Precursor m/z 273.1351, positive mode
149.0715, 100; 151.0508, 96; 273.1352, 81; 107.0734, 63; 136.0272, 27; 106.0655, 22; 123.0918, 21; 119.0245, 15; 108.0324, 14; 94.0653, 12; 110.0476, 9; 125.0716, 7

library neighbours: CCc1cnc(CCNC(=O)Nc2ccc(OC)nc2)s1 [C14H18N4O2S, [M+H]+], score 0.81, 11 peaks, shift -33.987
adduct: [M+H]+
formula: C14H16N4O2
fragments: 151.0508 C7H7N2O2+, 149.0715 C8H9N2O+, 136.0272 C6H4N2O2+, 107.0734 C7H9N+, 106.0655 C7H8N+
groups: methoxy, urea, pyridine
smiles: COc1ccc(NC(=O)NCc2ccc(C)nc2)cn1
name: 3-(6-methoxypyridin-3-yl)-1-[(6-methylpyridin-3-yl)methyl]urea
instrument: Bruker timsTOF Pro 2
collision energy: 20/40/60 eV combined
ccs: 170.7
